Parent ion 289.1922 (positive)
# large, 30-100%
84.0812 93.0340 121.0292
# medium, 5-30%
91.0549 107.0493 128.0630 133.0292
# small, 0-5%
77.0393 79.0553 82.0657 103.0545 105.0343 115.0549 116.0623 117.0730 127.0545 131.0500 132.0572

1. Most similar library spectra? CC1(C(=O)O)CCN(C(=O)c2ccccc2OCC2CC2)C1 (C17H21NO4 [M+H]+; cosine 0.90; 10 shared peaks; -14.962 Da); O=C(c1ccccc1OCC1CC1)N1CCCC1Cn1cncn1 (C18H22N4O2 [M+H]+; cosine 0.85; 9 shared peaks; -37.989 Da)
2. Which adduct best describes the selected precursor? [M+H]+
3. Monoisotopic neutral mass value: 288.1838
4. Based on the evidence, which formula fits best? C17H24N2O2
5. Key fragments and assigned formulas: 133.0292 C8H5O2+; 121.0292 C7H5O2+; 93.0340 C6H5O+; 91.0549 C7H7+; 84.0812 C5H10N+
6. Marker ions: 105.0343 = benzoyl; 84.0812 = tetrahydropyridinium (piperidine type); 77.0393 = phenyl
7. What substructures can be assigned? amide, secondary amine, benzene ring, piperidine
8. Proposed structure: CNC1CCCN(C(=O)c2ccccc2OCC2CC2)C1
9. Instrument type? Bruker timsTOF Pro 2
10. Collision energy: 60 eV
